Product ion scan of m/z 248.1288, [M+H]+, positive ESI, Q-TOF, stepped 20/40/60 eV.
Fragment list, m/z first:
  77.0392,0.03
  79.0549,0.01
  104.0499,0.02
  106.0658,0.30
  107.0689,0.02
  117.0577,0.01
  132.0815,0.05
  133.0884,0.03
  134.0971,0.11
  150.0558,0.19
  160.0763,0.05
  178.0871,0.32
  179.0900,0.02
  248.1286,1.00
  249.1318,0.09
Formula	C14H17NO3
Smiles	CC(C)C(=O)N1CCCc2c(C(=O)O)cccc21
